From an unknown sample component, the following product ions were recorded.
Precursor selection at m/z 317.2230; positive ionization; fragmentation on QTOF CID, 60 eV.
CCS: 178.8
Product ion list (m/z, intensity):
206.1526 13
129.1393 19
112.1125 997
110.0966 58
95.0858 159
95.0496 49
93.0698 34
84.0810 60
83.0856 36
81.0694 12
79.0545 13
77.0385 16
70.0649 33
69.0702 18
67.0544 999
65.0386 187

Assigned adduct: [M+H]+. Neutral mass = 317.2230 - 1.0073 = 316.2157 Da.
Taking C19H28N2O2 from the 12 candidates at 10 ppm (+2.0 ppm error, RDBE 7).
Fragment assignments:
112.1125 C7H14N+, loss of C12H15NO2
110.0966 C7H12N+, loss of C12H17NO2
95.0858 C7H11+, loss of C12H18N2O2
95.0496 C6H7O+, loss of C13H22N2O
93.0698 C7H9+, loss of C12H20N2O2
84.0810 C5H10N+, loss of C14H19NO2
83.0856 C6H11+, loss of C13H18N2O2
67.0544 C5H7+, loss of C14H22N2O2
65.0386 C5H5+, loss of C14H24N2O2
Result: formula C19H28N2O2, SMILES C1=CCC(C(=O)NCC2CCCCN(C(=O)C3CC=CC3)C2)C1
